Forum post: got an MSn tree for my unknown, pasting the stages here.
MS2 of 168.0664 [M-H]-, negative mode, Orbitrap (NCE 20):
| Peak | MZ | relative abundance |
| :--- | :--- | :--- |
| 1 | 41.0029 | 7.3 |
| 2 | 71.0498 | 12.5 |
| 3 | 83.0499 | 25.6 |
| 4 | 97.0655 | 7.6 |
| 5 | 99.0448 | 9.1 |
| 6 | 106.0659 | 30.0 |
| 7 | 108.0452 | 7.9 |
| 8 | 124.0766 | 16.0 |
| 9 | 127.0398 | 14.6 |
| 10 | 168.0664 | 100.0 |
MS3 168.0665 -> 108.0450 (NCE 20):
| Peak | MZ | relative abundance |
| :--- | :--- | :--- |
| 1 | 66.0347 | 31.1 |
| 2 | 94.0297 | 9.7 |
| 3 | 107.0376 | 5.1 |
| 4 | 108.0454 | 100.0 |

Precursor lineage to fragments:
C8H10NO3- -(C2H4O2)-> C6H6NO-
Question: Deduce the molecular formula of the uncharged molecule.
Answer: C8H11NO3
Question: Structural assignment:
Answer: c1(CCC(=O)O)c(C)noc1C
